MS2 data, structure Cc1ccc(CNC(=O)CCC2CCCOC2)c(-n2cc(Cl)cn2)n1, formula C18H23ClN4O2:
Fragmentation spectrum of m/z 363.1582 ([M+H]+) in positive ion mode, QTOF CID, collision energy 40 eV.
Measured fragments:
<MZ>97.066 132.069 143.061 170.072 171.080 179.038 206.049</MZ>
<rel>7 2 3 11 11 11 100</rel>
<ion>"C6H9O+" "" "C9H7N2+" "C10H8N3+" "" "" "C10H9ClN3+"</ion>
